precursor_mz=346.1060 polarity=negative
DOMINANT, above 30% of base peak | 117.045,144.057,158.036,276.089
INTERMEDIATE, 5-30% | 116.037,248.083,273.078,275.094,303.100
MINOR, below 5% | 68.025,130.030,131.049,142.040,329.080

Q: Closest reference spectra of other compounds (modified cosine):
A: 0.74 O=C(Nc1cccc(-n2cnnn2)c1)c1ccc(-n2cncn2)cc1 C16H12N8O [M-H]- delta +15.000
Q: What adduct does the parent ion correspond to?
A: [M-H]-
Q: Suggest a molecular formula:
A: C17H13N7O2
Q: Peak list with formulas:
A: 158.036 C8H4N3O-; 144.057 C8H6N3-; 117.045 C7H5N2-
Q: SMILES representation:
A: NC(=O)c1n[nH]c2ccc(NC(=O)c3ccc(-n4cnnc4)cc3)cc12
Q: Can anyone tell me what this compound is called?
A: 5-[4-(4H-1,2,4-triazol-4-yl)benzamido]-1H-indazole-3-carboxamide
Q: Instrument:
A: Bruker timsTOF Pro 2
Q: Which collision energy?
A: 40 eV
Q: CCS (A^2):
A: 195.1
